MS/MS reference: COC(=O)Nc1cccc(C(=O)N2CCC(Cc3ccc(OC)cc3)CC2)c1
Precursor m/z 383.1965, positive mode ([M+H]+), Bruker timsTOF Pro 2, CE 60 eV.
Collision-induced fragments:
strong (>30%): 146.024 135.032 121.065 118.029 90.034
medium (5-30%): 150.055 178.051 91.055 77.039
weak (<5%): 79.042 229.098 107.037 78.047 187.051 147.080
